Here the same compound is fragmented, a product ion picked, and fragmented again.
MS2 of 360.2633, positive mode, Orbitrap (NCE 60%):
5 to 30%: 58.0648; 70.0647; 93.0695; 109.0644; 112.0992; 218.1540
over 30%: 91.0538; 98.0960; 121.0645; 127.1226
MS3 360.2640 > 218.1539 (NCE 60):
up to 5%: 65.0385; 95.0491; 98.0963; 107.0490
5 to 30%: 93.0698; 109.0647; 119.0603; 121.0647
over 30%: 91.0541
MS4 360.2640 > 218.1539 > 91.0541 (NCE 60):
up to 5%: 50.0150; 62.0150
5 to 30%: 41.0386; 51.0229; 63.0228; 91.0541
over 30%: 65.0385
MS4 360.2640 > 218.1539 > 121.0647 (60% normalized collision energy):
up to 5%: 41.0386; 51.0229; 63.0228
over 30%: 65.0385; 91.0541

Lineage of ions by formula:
C21H34N3O2+ -(C7H14N2O)-> C14H20NO+ -(C7H13NO)-> C7H7+
C21H34N3O2+ -(C7H14N2O)-> C14H20NO+ -(C6H11N)-> C8H9O+
adduct: [M+H]+
formula: C21H33N3O2
smiles: Cc1ccccc1OCC(=O)N1CCC(CN2CCN(C)CC2C)CC1
